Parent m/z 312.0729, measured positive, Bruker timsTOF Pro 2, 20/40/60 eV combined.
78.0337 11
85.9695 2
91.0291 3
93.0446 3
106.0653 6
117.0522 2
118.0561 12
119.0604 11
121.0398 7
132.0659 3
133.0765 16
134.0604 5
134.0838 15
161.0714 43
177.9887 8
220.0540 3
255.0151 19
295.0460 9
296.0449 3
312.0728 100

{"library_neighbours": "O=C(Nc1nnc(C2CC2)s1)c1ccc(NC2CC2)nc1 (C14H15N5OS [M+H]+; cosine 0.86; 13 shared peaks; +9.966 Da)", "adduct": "[M+H]+", "formula": "C12H11F2N5OS", "precursor_ion": "C12H12F2N5OS+", "smiles": "O=C(Nc1nnc(C(F)F)s1)c1ccc(NC2CC2)nc1"}
